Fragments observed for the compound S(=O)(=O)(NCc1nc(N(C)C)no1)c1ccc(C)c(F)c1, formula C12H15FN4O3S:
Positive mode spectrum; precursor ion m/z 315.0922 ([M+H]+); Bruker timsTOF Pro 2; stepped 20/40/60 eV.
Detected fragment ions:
71.0608 : 10; 83.0293 : 15; 109.0452 : 71 <C7H6F+>; 126.0663 : 15 <C5H8N3O+>; 141.0779 : 13; 142.0854 : 100; 173.0069 : 23 <C7H6FO2S+>; 315.0913 : 16 <C12H16FN4O3S+>
Collision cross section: 172.9
